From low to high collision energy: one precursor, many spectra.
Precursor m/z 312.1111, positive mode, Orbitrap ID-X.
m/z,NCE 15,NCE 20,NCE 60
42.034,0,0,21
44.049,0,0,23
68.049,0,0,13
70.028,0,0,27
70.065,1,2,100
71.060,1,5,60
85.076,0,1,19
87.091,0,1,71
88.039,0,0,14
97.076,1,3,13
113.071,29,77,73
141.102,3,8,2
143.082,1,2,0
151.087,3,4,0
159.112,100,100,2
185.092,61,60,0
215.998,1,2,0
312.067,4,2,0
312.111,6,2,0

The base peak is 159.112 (C7H15N2O2+) when the collision energy is low and 70.065 (C4H8N+) when it is high.
adduct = [M+H]+
formula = C14H18ClN3O3
smiles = CCOC(=O)N1CCN(C(=O)Nc2cccc(Cl)c2)CC1
name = ethyl 4-[(3-chlorophenyl)carbamoyl]piperazine-1-carboxylate
